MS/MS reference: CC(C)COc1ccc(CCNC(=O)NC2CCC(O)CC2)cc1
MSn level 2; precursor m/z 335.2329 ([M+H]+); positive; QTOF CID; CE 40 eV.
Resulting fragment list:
strong (>30%): 121.065 [C8H9O+]
medium (5-30%): 93.070 [C7H9+] 177.128 [C12H17O+]
weak (<5%): 77.039 [C6H5+] 81.070 [C6H9+] 91.054 [C7H7+] 103.054 [C8H7+]
